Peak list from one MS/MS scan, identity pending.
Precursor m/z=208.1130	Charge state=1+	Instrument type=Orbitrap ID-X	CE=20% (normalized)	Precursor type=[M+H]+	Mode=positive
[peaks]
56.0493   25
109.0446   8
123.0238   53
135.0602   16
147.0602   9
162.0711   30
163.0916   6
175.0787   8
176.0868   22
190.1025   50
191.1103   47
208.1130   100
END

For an [M+H]+ ion, the uncharged species has mass 208.1130 - 1.0073 = 207.1057 Da.
Formula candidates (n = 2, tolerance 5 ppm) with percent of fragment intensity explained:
C12H14FNO -1.1 ppm, 100%
C15H13N +4.5 ppm, 9%
No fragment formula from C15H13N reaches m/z 190.1025, yet C12H14FNO explains it as C12H13FN+.
best_formula=C12H14FNO ppm_error=-1.1 rdbe=6
Key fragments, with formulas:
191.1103 C12H14FN+, loss of HO
190.1025 C12H13FN+, loss of water (H2O)
176.0868 C11H11FN+, loss of CH4O
175.0787 C11H10FN+, loss of CH5O
162.0711 C10H9FN+, loss of C2H6O
147.0602 C10H8F+, loss of C2H7NO
135.0602 C9H8F+, loss of C3H7NO
109.0446 C7H6F+, loss of C5H9NO; fluorobenzyl
56.0493 C3H6N+, loss of C9H9FO
Fragment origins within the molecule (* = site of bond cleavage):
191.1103 *N=C(CC)C(C)=Cc1ccc(F)cc1
190.1025 *N=C(CC)C(C)=Cc1ccc(F)cc1
162.0711 *N=C(*)C(C)=Cc1ccc(F)cc1
135.0602 *C(C)=Cc1ccc(F)cc1
Spectrum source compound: CCC(=NO)C(C)=Cc1ccc(F)cc1, C12H14FNO.
